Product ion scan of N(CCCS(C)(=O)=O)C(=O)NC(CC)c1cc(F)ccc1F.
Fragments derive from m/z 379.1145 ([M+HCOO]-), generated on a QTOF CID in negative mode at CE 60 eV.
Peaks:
strong (>30%): 78.987 [CH3O2S-] 63.963 [O2S-] 93.015 [C6H2F-] 113.021 [C6H3F2-]
medium (5-30%): 113.026 193.079
Ion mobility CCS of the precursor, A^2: 184.7
